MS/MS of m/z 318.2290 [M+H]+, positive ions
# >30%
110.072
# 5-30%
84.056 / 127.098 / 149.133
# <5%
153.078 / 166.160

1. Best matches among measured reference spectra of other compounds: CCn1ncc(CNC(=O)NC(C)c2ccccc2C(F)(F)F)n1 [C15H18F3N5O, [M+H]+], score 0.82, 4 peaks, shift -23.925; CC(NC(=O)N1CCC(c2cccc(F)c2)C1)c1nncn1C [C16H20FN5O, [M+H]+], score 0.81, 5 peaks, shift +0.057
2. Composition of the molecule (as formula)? C17H27N5O
3. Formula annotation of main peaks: 127.098 C5H11N4+, 110.072 C5H8N3+, 84.056 C3H6N3+
4. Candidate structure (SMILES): Cc1nnc(C(C)NC(=O)NCC2C3CC4CC(C3)CC2C4)[nH]1
5. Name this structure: 1-[(adamantan-2-yl)methyl]-3-[1-(5-methyl-4H-1,2,4-triazol-3-yl)ethyl]urea
6. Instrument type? Bruker timsTOF Pro 2
7. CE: 40 eV
8. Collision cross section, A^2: 186.8
